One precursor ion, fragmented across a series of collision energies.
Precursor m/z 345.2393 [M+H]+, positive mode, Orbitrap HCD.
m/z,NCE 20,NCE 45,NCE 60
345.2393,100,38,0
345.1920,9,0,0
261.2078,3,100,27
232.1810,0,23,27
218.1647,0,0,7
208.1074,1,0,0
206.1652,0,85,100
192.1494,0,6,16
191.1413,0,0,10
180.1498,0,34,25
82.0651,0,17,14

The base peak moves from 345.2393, C18H29N6O+, at the lowest energy to 206.1652, C12H20N3+, at the highest.
- Top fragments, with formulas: 261.2078 C15H25N4+; 232.1810 C14H22N3+; 206.1652 C12H20N3+; 192.1494 C11H18N3+; 191.1413 C11H17N3+; 180.1498 C10H18N3+; 82.0651 C5H8N+
- Composition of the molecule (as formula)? C18H28N6O
- Title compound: 2-tert-butyl-4-ethyl-6-{4-[(5-methyl-1,3,4-oxadiazol-2-yl)methyl]piperazin-1-yl}pyrimidine
- Structural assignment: CCc1cc(N2CCN(Cc3nnc(C)o3)CC2)nc(C(C)(C)C)n1
